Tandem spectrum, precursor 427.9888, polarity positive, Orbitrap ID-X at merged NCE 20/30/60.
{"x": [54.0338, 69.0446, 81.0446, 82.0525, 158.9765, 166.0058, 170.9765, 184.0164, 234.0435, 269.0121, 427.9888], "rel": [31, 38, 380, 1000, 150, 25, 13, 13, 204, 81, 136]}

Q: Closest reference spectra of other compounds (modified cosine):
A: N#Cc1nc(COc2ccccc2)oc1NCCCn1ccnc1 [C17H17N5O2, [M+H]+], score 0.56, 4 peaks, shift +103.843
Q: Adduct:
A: [M+H]+
Q: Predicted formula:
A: C18H13Cl4N3O
Q: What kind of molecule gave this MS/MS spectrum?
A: Benzenoids > Benzene and substituted derivatives > Halobenzenes
Q: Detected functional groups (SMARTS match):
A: benzene ring; imidazole; aryl chloride
Q: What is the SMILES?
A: c1(CON=C(Cn2ccnc2)c2ccc(Cl)cc2Cl)ccc(Cl)cc1Cl
Q: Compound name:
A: oxiconazole
